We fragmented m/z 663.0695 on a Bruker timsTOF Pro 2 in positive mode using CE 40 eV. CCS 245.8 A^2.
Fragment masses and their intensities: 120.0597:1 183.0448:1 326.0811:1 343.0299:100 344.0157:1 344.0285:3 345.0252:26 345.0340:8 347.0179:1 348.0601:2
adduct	[2M+Na]+
formula	C12H14ClFN2O3S
smiles	NC(=O)CC1(CNS(=O)(=O)c2cc(F)cc(Cl)c2)CC1
name	2-{1-[(3-chloro-5-fluorobenzenesulfonamido)methyl]cyclopropyl}acetamide
